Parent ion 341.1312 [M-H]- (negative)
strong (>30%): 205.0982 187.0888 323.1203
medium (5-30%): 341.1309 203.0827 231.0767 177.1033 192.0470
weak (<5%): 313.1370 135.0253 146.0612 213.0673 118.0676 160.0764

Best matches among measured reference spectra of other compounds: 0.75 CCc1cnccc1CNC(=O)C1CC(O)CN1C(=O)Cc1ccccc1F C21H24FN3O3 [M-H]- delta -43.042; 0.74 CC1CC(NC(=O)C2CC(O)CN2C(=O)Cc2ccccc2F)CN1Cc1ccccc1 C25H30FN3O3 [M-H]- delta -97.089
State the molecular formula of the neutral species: C19H19FN2O3
Precursor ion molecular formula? C19H18FN2O3-
Interpreted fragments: 323.1203 C19H16FN2O2-, 205.0982 C11H13N2O2-, 203.0827 C11H11N2O2-
Name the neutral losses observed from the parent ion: H2O (water) to 323.1203
What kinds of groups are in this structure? amide, alcohol, benzene ring, aryl fluoride
Write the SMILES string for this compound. O=C(Cc1cccc(F)c1)NCC(=O)NC1c2ccccc2CC1O
Instrument: Bruker timsTOF Pro 2
Energy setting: 20 eV
CCS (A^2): 185.5
